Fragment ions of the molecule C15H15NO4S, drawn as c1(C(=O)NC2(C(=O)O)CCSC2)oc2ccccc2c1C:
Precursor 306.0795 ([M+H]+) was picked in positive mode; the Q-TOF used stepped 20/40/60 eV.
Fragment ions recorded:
77.0395  0.07
102.0378  0.04
103.0553  0.18
115.0547  0.03
131.0494  0.02
159.0449  1.00
260.0744  0.17
306.0800  0.04
